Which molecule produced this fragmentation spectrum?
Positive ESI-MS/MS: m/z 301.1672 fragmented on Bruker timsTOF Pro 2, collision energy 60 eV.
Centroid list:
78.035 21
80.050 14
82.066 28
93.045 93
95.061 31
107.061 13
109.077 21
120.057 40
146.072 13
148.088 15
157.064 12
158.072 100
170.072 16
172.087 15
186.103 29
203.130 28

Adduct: [M+H]+
Formula: C16H20N4O2
Groups: carbamate, pyridine, piperidine
Smiles: O=C(OC1CCC1)N1CCC(c2nnc3ccccn23)CC1
Name: cyclobutyl 4-{[1,2,4]triazolo[4,3-a]pyridin-3-yl}piperidine-1-carboxylate
